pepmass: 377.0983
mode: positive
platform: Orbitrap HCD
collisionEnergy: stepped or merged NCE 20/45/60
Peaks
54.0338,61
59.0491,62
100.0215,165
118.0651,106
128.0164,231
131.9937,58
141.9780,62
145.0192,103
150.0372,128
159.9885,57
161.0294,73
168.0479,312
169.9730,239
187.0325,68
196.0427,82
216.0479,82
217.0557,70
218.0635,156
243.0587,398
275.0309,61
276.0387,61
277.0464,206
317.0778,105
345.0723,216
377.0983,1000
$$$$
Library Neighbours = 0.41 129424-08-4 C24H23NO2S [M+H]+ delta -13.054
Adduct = [M+H]+
Formula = C18H20N2O3S2
Groups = ester; methoxy; thioether; benzene ring; pyrimidine
Smiles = C(CC)(Sc1nc2c(c(=O)n1-c1ccc(C)cc1)SCC2)C(=O)OC
